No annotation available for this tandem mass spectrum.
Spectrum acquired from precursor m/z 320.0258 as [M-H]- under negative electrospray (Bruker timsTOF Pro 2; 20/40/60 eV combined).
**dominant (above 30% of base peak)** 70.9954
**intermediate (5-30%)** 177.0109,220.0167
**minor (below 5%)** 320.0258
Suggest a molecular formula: C14H12ClN3O2S
Proposed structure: CC(NC(=O)c1snnc1C)c1cc2cc(Cl)ccc2o1
